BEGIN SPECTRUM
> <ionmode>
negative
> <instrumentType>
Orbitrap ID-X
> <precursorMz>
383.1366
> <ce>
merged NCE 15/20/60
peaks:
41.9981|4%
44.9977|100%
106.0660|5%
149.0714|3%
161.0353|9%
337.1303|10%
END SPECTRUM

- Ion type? [M+HCOO]-
- Deduce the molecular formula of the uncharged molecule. C18H18N4O3
- Deduced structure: Cc1cccc(NC(=O)NCCn2nc(-c3ccco3)ccc2=O)c1
